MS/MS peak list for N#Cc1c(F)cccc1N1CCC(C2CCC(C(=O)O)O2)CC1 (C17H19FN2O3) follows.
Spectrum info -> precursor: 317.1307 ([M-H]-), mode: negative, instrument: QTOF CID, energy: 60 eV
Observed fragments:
mass  Abundance  label
72.9912  3  C2HO3-
95.0500  3  C6H7O-
113.0107  3
115.0302  55  C7H3N2-
123.0810  5  C8H11O-
135.0365  100  C7H4FN2-
139.0297  2  C9H3N2-
157.0410  2
Ion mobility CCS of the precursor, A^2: 176.4
